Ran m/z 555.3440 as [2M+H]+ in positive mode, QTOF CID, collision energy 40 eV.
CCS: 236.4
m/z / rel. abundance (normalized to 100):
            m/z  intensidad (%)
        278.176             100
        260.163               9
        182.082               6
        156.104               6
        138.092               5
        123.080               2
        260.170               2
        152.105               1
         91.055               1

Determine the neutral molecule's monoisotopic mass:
277.1678
Write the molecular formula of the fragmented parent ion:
C32H47N2O6+
Composition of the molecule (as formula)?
C16H23NO3
Inferred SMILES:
O=C(O)C1CC12CCN(C(=O)CC1=CCCCC1)CC2
